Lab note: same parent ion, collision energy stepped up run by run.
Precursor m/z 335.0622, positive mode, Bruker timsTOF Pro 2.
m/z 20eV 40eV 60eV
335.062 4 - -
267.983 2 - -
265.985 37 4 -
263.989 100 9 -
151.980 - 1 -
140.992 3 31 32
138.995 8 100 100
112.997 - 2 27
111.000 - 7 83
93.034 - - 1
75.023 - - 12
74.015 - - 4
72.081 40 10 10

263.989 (C12H7ClNO2S+) rules the low-energy spectrum, and 138.995 (C7H4ClO+) rules the high-energy one.
1. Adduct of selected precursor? [M+H]+
2. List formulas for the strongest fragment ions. 263.989 C12H7ClNO2S+, 138.995 C7H4ClO+, 111.000 C6H4Cl+, 75.023 C6H3+, 72.081 C4H10N+
3. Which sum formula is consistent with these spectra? C16H15ClN2O2S
4. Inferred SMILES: O=C(Nc1sccc1C(=O)N1CCCC1)c1ccccc1Cl
